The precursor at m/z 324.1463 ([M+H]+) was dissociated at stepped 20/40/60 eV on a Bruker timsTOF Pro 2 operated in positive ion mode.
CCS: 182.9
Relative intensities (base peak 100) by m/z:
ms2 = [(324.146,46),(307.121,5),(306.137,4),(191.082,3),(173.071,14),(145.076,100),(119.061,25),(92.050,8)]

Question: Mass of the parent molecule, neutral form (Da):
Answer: 323.1382
Question: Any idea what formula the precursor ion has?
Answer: C17H18N5O2+
Question: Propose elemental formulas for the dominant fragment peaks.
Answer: 307.121 C17H15N4O2+; 173.071 C10H9N2O+; 145.076 C9H9N2+; 119.061 C7H7N2+; 92.050 C6H6N+
Question: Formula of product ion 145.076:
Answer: C9H9N2+
Question: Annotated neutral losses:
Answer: H3N (ammonia) to 307.121
Question: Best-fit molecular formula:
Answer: C17H17N5O2
Question: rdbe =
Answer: 12
Question: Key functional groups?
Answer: amide; urea; benzene ring; pyridine; imidazole
Question: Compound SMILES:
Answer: Cc1cccn2cc(CC(=O)Nc3ccc(NC(N)=O)cc3)nc12
Question: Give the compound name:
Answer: N-[4-(carbamoylamino)phenyl]-2-{8-methylimidazo[1,2-a]pyridin-2-yl}acetamide
